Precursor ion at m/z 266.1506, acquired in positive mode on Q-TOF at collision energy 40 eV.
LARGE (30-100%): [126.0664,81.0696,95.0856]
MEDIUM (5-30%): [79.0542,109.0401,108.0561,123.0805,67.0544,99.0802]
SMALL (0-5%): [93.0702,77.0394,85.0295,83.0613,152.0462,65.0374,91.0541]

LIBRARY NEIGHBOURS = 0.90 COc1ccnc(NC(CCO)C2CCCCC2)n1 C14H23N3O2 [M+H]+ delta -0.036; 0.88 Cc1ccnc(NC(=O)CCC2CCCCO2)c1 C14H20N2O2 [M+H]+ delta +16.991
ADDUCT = [M+H]+
FORMULA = C13H19N3O3
SMILES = C(CC(=O)Nc1cc(C)[nH]c(=O)n1)C1CCC(C)O1
